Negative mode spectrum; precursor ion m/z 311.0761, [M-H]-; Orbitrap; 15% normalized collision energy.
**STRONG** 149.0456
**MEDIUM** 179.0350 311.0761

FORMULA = C14H16O8
NAME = (2S,3S)-2-[(E)-3-(3,4-dihydroxyphenyl)prop-2-enoyl]oxy-3,4-dihydroxy-2-methylbutanoic acid
SMILES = CC(OC(=O)C=Cc1ccc(O)c(O)c1)(C(=O)O)C(O)CO
